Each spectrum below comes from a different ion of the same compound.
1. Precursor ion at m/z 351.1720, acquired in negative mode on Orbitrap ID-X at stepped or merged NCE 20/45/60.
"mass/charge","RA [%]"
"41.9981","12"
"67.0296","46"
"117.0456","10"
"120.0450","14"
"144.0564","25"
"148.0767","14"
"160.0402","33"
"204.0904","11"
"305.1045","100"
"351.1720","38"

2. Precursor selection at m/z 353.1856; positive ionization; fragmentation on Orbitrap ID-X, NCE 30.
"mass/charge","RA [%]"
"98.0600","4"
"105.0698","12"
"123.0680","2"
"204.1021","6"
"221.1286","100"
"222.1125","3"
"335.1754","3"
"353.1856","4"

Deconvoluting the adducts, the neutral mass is 352.1793 from 351.1720 as [M-H]-; 352.1783 from 353.1856 as [M+H]+.
{"formula": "C21H24N2O3", "fragments": "from the [M-H]- precursor, 305.1045 C19H15NO3-; 160.0402 C9H6NO2-; 148.0767 C9H10NO-; 120.0450 C7H6NO-; 41.9981 CNO-", "smiles": "COc1ccc(N2CC(CNC(=O)CCc3ccccc3)CC2=O)cc1"}
